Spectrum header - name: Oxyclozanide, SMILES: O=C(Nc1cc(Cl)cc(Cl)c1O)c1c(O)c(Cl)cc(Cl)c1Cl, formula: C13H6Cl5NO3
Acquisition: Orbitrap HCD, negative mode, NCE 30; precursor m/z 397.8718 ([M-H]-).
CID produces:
strong (>30%): 201.946 [C7H2Cl2NO2-] 175.967 [C6H4Cl2NO-] 194.917 [C6H2Cl3O-] 361.893 [C13H4Cl4NO3-] 379.860 [C13H3Cl5NO2-]
medium (5-30%): 397.870 [C13H5Cl5NO3-]
weak (<5%): 325.917 [C13H3Cl3NO3-] 317.904 [C12H4Cl4NO-]
